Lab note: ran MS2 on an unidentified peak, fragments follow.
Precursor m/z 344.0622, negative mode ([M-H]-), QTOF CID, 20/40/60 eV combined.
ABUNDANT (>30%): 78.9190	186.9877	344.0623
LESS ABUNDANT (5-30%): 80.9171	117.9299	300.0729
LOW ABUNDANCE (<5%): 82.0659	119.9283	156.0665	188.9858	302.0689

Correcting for [M-H]-, the parent compound comes out at 344.0622 + 1.0073 = 345.0695 Da.
The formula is C13H20BrN3O3 (+1.9 ppm, RDBE 5).
Breaking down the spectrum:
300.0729 C12H19BrN3O-, loss of carbon dioxide (CO2)
186.9877 C6H8BrN2-, loss of C7H11NO3
156.0665 C7H10NO3-, loss of C6H9BrN2
78.9190 Br-, loss of C13H19N3O3; bromide
Q: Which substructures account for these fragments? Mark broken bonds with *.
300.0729 *C(NC(=O)c1[nH]nc(C(C)C)c1Br)C(C)CC
186.9877 *c1[nH]nc(C(C)C)c1Br
156.0665 *C(=O)NC(C(=O)O)C(C)CC
Our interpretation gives (2S,3S)-2-{[4-bromo-3-(propan-2-yl)-1H-pyrazol-5-yl]formamido}-3-methylpentanoic acid (C13H20BrN3O3): CCC(C)C(NC(=O)c1[nH]nc(C(C)C)c1Br)C(=O)O
